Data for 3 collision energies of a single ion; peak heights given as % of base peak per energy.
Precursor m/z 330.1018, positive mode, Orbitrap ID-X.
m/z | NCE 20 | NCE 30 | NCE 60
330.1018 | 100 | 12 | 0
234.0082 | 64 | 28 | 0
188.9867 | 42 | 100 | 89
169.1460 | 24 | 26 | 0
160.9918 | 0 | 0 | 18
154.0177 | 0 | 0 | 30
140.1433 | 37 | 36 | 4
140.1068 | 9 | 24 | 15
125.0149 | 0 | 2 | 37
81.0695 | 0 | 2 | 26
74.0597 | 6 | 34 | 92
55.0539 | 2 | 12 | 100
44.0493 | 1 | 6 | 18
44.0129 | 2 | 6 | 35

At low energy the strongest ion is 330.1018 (C16H22Cl2NO2+), but at high energy 55.0539 (C4H7+) outgrows it.
ADDUCT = [M+H]+
FORMULA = C16H21Cl2NO2
SMILES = C1CCCCC(NC(=O)C(C)Oc2ccc(Cl)cc2Cl)C1
